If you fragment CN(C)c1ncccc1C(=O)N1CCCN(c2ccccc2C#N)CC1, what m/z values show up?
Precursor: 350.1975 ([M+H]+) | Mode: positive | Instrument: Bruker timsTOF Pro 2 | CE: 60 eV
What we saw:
65.0379	3.0 <C5H5+>
77.0378	3.5 <C6H5+>
78.0338	100.0 <C5H4N+>
80.0494	39.6 <C5H6N+>
92.0497	29.1 <C6H6N+>
93.0452	15.8 <C5H5N2+>
94.0652	42.5 <C6H8N+>
95.0604	7.4 <C5H7N2+>
104.0494	14.2 <C7H6N+>
105.0451	3.4 <C6H5N2+>
106.0290	5.1 <C6H4NO+>
106.0527	7.4 <C6H6N2+>
108.0445	5.1 <C6H6NO+>
119.0603	11.1 <C7H7N2+>
120.0445	7.2 <C7H6NO+>
121.0401	11.4 <C6H5N2O+>
121.0764	71.6 <C7H9N2+>
122.0602	14.7
131.0604	10.5 <C8H7N2+>
149.0713	88.0 <C8H9N2O+>
Collision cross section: 178.0
